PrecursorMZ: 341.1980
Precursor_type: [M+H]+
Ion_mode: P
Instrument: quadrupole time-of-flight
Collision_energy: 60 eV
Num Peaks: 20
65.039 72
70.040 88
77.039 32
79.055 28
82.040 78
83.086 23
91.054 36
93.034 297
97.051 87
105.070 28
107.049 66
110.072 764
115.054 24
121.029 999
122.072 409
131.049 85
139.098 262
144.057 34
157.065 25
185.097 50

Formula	C19H24N4O2
Smiles	O=C(NCc1nncn1C1CC1)c1ccccc1OC1CCCCC1
